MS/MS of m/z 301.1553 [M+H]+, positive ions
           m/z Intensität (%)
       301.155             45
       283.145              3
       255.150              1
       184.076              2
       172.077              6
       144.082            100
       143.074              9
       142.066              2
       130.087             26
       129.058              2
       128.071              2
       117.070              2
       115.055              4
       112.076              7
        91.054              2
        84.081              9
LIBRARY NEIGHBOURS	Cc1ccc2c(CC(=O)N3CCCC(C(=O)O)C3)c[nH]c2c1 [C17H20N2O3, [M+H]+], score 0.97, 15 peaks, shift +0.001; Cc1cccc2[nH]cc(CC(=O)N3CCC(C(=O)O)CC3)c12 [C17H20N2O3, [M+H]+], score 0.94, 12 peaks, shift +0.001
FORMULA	C17H20N2O3
FRAGMENTS	283.145 C17H19N2O2+, 172.077 C11H10NO+, 144.082 C10H10N+, 143.074 C10H9N+, 130.087 C6H12NO2+, 115.055 C9H7+, 112.076 C6H10NO+, 84.081 C5H10N+
DIAGNOSTIC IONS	84.081 = tetrahydropyridinium (piperidine type)
GROUPS	carboxylic acid, amide, benzene ring, indole, piperidine
NAME	1-[2-(4-methyl-1H-indol-3-yl)acetyl]piperidine-3-carboxylic acid
SMILES	Cc1cccc2[nH]cc(CC(=O)N3CCCC(C(=O)O)C3)c12
INSTRUMENT	Bruker timsTOF Pro 2
COLLISION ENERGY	stepped 20/40/60 eV
CCS	169.0
